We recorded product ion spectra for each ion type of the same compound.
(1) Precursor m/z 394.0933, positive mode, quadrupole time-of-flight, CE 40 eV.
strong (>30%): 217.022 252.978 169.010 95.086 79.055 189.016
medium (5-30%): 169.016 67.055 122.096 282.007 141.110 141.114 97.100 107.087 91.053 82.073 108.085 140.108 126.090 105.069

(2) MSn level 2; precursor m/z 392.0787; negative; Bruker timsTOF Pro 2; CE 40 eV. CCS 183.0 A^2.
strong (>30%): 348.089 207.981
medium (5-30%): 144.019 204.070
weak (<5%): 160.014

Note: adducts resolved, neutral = 393.0860 from 394.0933 as [M+H]+; 393.0860 from 392.0787 as [M-H]-.
FORMULA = C16H18F3NO5S
FRAGMENTS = from the [M+H]+ precursor, 252.978 C8H4F3O4S+, 189.016 C8H4F3O2+, 169.010 C8H3F2O2+, 95.086 C7H11+, 67.055 C5H7+
SMILES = O=C(O)c1ccc(S(=O)(=O)N2CCC3(CCOCC3)C2)cc1C(F)(F)F
